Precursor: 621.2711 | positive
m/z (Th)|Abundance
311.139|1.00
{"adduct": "[2M+H]+", "formula": "C18H18N2O3", "fragments": "311.139 C18H19N2O3+", "instrument": "Bruker timsTOF Pro 2", "collision_energy": "20 eV", "ccs": "245.0"}
